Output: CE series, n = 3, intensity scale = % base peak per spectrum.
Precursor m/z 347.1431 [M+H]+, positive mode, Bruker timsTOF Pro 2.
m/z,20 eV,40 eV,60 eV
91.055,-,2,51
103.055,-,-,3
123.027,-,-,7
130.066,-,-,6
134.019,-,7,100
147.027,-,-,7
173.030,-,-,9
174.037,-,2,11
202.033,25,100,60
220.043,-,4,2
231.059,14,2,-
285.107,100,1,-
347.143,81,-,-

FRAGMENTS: 285.107 C16H17N2OS+, 231.059 C12H11N2OS+, 202.033 C11H8NOS+, 174.037 C10H8NS+, 91.055 C7H7+
FORMULA: C18H22N2O3S
SMILES: c1cccc(Cc2nc(C(=O)N3CCC(OCCO)CC3)cs2)c1
NAME: 2-{[1-(2-benzyl-1,3-thiazole-4-carbonyl)piperidin-4-yl]oxy}ethan-1-ol
